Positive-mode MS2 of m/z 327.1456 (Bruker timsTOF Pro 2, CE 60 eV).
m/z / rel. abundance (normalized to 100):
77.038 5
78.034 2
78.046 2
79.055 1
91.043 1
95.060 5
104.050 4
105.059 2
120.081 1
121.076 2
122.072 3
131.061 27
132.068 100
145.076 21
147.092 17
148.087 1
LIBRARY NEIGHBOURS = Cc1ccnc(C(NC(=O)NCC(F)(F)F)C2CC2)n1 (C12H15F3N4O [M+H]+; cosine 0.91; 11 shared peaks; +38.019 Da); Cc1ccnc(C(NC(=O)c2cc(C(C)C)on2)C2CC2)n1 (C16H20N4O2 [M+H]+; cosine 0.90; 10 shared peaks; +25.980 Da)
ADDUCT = [M+H]+
NEUTRAL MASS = 326.1379
CANDIDATE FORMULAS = C17H18N4O3 (+1.3 ppm), C12H27ClN4S2 (+5.4 ppm), C10H15FN10O2 (+6.1 ppm), C12H16F2N8O (-9.8 ppm); 46 CHNOPSFCl formulas within 10 ppm
FORMULA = C17H18N4O3
FRAGMENTS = 147.092 C9H11N2+; 145.076 C9H9N2+; 132.068 C8H8N2+; 131.061 C8H7N2+; 95.060 C5H7N2+
SMILES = [N+](=O)([O-])c1ccc(CC(=O)NC(c2nccc(C)n2)C2CC2)cc1
